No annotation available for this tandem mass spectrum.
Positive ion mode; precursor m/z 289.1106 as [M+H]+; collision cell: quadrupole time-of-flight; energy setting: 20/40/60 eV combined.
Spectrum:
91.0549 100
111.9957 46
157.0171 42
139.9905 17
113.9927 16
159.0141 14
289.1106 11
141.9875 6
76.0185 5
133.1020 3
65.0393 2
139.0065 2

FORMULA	C16H17ClN2O
GROUPS	amide; benzene ring; pyridine; aryl chloride
SMILES	CC(CCc1ccccc1)NC(=O)c1cc(Cl)ccn1
